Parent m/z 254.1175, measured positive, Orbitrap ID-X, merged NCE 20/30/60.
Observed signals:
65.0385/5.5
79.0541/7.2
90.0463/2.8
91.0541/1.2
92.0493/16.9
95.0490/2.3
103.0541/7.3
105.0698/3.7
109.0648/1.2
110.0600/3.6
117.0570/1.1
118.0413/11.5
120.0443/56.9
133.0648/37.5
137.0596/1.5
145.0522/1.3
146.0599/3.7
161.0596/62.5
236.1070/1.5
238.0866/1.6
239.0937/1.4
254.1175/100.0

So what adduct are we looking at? [M+H]+. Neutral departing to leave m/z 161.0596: C6H7N. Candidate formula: C16H15NO2. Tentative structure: c1cc(OC)ccc1C=CC(=O)c1ccc(N)cc1.
